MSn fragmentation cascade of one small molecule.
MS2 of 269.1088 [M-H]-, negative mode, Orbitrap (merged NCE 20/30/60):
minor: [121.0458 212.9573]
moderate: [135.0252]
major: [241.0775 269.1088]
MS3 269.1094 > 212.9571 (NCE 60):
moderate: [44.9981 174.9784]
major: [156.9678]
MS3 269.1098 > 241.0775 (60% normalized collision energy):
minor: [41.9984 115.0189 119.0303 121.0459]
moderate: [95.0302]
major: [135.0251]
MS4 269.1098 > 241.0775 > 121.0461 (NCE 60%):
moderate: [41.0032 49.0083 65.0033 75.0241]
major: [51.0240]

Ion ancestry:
C16H14FN2O- -(C2H4)-> C14H10FN2O- -(C6H4N2O)-> C8H6F-
Q: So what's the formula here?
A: C16H15FN2O
Q: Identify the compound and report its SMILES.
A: O=C(Nc1ccncc1)C1(c2ccc(F)cc2)CCC1
Q: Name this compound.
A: 1-(4-fluorophenyl)-N-(pyridin-4-yl)cyclobutane-1-carboxamide
